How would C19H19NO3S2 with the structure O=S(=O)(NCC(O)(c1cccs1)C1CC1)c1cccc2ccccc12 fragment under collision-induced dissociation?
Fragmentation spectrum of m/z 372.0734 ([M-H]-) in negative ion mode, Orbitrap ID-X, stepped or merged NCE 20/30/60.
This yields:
(63.962,6) O2S-,(64.970,17) HO2S-,(82.996,34) C4H3S-,(142.066,16),(143.050,6),(191.016,29) C10H7O2S-,(206.027,14) C10H8NO2S-,(288.068,100),(372.071,20) C19H18NO3S2-
